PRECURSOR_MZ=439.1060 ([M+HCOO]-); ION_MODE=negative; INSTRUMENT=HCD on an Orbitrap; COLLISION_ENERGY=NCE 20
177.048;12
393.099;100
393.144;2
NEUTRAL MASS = 394.1075
CANDIDATE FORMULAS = C18H17F3N4OS (+0.7 ppm), C14H22F4O6S (+1.2 ppm), C20H23FO3S2 (+1.4 ppm), C15H18F4N4O2S (-2.2 ppm), C18H20F2N4S2 (-4.9 ppm); 93 CHNOPSFCl formulas within 5 ppm
FORMULA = C18H17F3N4OS
PRECURSOR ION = C19H18F3N4O3S-
FRAGMENTS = 393.099 C18H16F3N4OS-
SMILES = O=C(NCCn1nc(C)c(-c2ccsc2)c1C)c1ccc(C(F)(F)F)nc1
